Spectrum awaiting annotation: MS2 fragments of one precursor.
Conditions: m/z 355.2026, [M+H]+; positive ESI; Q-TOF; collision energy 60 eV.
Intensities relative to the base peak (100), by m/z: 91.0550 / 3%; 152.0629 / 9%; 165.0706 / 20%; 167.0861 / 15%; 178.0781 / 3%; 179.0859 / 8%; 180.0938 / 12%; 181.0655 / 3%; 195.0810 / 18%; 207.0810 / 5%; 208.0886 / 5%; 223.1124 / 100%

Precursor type [M+H]+; M(neutral) = 355.2026 - 1.0073 = 354.1953 Da.
Mass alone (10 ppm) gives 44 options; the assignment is C21H26N2O3, error +2.8 ppm, RDBE 10.
Working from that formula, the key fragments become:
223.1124 C16H15O+, loss of C5H12N2O2
195.0810 C14H11O+, loss of C7H16N2O2
180.0938 C14H12+, loss of C7H15N2O3
167.0861 C13H11+, loss of C8H16N2O3
165.0706 C13H9+, loss of C8H18N2O3
Structural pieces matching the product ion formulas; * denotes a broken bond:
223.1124 *Cc1ccc(-c2ccc3c(c2)CC(C)O3)cc1
195.0810 *c1ccc(-c2ccc3c(c2)CC(*)O3)cc1
Identified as 3-(2-hydroxy-2-methylpropyl)-1-{[4-(2-methyl-2,3-dihydro-1-benzofuran-5-yl)phenyl]methyl}urea (C21H26N2O3); SMILES: CC1Cc2cc(-c3ccc(CNC(=O)NCC(C)(C)O)cc3)ccc2O1
